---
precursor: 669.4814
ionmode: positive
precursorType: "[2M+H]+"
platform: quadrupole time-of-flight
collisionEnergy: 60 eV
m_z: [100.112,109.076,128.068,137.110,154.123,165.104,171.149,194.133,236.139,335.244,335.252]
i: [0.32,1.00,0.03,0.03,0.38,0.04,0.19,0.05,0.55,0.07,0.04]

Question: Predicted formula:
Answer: C18H30N4O2
Question: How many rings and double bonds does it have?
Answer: 6
Question: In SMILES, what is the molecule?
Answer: Cc1n[nH]c(C)c1CC(C)C(=O)NCCC(=O)N1CCCCC1C
